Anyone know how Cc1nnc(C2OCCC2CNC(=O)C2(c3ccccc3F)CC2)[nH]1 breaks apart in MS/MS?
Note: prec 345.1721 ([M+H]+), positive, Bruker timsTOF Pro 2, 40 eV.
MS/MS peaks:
m/z, intensité
95.060, 2
109.045, 4
115.054, 11
124.087, 3
133.045, 6
135.061, 100
136.087, 33
138.103, 3
148.087, 4
154.098, 15
163.056, 6
166.098, 15
Ion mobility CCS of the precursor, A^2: 181.0
